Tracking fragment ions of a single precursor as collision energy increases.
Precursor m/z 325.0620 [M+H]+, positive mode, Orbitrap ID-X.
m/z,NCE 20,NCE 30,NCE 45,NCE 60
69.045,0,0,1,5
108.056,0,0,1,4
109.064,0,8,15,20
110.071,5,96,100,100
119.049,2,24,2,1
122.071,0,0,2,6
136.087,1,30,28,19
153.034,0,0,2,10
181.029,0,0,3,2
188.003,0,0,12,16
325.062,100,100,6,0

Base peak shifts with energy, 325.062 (C14H15Cl2N4O+) first, then 110.071 (C5H8N3+) at the top of the ramp.
Assign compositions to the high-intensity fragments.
188.003 C8H8Cl2N+, 136.087 C7H10N3+, 110.071 C5H8N3+, 109.064 C5H7N3+
Formula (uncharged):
C14H14Cl2N4O
Top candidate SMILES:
CC(C(=O)Nc1cc(Cl)ccc1Cl)N1CCn2ccnc21
